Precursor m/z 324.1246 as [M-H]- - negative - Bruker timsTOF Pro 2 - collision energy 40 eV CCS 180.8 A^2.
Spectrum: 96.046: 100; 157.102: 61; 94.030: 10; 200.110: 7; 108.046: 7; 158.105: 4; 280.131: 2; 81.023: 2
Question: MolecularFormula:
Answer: C19H19NO4
Question: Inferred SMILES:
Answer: O=C(O)c1ccc(CNC(=O)C2CC23CCCc2ccccc23)o1
